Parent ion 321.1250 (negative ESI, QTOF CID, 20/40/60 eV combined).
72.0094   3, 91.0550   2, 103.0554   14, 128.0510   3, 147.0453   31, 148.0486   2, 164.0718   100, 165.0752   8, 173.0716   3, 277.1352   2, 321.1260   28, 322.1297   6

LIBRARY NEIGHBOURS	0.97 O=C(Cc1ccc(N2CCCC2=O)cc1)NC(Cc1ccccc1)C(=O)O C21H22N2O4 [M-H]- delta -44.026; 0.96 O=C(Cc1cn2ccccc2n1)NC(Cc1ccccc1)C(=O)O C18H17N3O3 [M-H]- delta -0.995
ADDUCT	[M-H]-
NEUTRAL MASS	322.1317
CANDIDATE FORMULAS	C19H18N2O3 (+1.7 ppm), C9H16F2N8O3 (+2.9 ppm), C13H19N6O2P (+4.9 ppm), C19H21ClF2 (+7.1 ppm); 48 CHNOPSFCl formulas within 10 ppm
FORMULA	C19H18N2O3
FRAGMENTS	173.0716 C10H9N2O-, 164.0718 C9H10NO2-, 147.0453 C9H7O2-, 103.0554 C8H7-, 72.0094 C2H2NO2-
CLASS	Carboxylic acids and derivatives
GROUPS	carboxylic acid, amide, benzene ring, indole
SMILES	O=C(Cc1c[nH]c2ccccc12)NC(Cc1ccccc1)C(=O)O
NAME	indole-3-acetyl-phenylalanine
